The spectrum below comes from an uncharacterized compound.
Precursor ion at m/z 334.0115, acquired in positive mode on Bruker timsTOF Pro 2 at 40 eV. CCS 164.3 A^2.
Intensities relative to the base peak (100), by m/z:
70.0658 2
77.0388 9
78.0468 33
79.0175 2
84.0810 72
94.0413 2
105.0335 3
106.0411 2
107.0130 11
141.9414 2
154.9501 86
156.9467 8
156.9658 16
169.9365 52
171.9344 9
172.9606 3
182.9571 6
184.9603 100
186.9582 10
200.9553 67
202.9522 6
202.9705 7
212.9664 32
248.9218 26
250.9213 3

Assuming [M+H]+, subtracting the adduct gives 334.0115 - 1.0073 = 333.0042 Da for the neutral.
The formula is C12H16BrNO3S (+2.4 ppm, RDBE 5).
Peak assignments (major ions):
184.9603 C7H6BrO+, loss of C5H11NO2S
169.9365 C6H3BrO+, loss of C6H14NO2S
154.9501 C6H4Br+, loss of C6H13NO3S
84.0810 C5H10N+, loss of C7H7BrO3S; tetrahydropyridinium (piperidine type)
78.0468 C6H6+, loss of C6H11BrNO3S
So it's COc1cc(S(=O)(=O)N2CCCCC2)ccc1Br, which fits C12H16BrNO3S.
